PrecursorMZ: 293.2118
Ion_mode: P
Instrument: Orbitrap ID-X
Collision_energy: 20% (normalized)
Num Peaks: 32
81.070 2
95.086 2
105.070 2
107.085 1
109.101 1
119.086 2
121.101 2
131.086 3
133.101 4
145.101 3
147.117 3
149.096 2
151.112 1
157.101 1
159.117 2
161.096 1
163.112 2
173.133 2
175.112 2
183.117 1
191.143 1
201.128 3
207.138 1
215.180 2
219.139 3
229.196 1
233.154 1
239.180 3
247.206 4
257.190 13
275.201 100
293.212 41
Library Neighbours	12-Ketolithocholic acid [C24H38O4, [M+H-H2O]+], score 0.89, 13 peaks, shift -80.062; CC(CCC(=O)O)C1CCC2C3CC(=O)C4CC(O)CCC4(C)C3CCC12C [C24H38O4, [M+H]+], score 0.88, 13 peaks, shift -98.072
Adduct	[M+H]+
Formula	C18H28O3
Fragments	275.201 C18H27O2+; 257.190 C18H25O+; 247.206 C17H27O+
